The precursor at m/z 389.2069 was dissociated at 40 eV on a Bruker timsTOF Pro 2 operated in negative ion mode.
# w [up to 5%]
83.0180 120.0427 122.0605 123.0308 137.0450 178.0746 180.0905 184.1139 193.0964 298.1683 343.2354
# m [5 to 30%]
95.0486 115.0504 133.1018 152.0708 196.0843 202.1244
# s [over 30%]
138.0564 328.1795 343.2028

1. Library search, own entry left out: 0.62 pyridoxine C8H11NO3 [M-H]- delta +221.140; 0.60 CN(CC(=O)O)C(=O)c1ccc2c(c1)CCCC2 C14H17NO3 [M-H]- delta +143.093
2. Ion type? [M+HCOO]-
3. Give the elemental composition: C20H28N2O3
4. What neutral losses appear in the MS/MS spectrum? CH2O2 (formic acid from the adduct) to 343.2028
5. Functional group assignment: amide, alcohol, secondary amine, benzene ring, furan
6. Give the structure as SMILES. c1(C)cc(C)c(CNC(CO)CNC(=O)c2cc(C)oc2C)c(C)c1
